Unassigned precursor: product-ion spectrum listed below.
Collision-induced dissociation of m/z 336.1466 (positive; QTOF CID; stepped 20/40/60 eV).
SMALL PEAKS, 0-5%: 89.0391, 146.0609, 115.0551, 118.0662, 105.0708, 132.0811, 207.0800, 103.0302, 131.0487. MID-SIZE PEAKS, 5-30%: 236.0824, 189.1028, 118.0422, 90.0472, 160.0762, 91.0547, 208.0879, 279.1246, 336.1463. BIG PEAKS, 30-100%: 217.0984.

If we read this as [M+H]+, the neutral should be 336.1466 - 1.0073 = 335.1393 Da.
47 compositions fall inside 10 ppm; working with C18H17N5O2 (+3.3 ppm; RDBE 13).
Main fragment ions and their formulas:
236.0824 C14H10N3O+, loss of C4H8N2O
217.0984 C12H13N2O2+, loss of C6H5N3
208.0879 C13H10N3+, loss of C5H8N2O2
189.1028 C11H13N2O+, loss of C7H5N3O
160.0762 C10H10NO+, loss of C8H8N4O
91.0547 C7H7+, loss of C11H11N5O2; benzyl/tropylium
90.0472 C7H6+, loss of C11H12N5O2
Fragment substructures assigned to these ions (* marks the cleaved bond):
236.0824 *C(=O)c1ccc(CNc2ncccc2C#N)cc1
217.0984 *Cc1ccc(C(=O)N2CCNC(=O)C2)cc1
208.0879 *c1ccc(CNc2ncccc2C#N)cc1
91.0547 *Cc1ccc(*)cc1
Compound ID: 2-({[4-(3-oxopiperazine-1-carbonyl)phenyl]methyl}amino)pyridine-3-carbonitrile; molecular formula C18H17N5O2; SMILES N#Cc1cccnc1NCc1ccc(C(=O)N2CCNC(=O)C2)cc1
